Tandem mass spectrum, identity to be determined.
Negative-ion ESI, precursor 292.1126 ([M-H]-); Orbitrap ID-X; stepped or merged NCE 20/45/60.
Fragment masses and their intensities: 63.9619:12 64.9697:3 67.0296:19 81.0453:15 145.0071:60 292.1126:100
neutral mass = 293.1198
formula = C14H19N3O2S
smiles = Cc1cc(C)cc(C(C)NS(=O)(=O)c2cn(C)cn2)c1
